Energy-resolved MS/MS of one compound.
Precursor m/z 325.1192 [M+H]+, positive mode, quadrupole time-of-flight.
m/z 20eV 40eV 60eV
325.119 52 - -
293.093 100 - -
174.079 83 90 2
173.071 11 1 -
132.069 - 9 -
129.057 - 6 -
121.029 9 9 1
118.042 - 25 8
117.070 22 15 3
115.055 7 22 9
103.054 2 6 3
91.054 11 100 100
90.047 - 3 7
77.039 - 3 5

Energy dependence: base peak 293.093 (C17H13N2O3+) at low CE -> 91.054 (C7H7+) at high CE.
- Neutral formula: C18H16N2O4
- Translate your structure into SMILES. COC(=O)c1ccc(OCc2nnc(Cc3ccccc3)o2)cc1
